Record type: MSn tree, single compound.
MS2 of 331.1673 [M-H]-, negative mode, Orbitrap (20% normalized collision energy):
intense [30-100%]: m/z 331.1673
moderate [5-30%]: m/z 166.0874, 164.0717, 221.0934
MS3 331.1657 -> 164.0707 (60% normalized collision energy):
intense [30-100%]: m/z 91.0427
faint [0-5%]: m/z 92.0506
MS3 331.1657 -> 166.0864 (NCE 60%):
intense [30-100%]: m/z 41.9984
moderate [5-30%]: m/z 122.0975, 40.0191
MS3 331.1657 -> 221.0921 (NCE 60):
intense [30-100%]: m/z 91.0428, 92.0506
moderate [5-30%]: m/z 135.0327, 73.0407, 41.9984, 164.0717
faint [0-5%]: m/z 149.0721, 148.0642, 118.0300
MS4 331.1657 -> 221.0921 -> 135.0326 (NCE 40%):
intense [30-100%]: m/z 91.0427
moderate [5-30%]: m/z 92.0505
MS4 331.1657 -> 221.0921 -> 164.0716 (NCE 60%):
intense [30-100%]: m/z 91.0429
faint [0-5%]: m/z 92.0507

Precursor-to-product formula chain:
C18H23N2O4- -(C9H13NO2)-> C9H10NO2-
C18H23N2O4- -(C9H11NO2)-> C9H12NO2-
C18H23N2O4- -(C7H10O)-> C11H13N2O3- -(C4H8NO)-> C7H5NO2-
C18H23N2O4- -(C7H10O)-> C11H13N2O3- -(C2H3NO)-> C9H10NO2-
FORMULA	C18H24N2O4
SMILES	CCOC(=O)c1cccc(NC(=O)CNC(=O)C2CCCCC2)c1
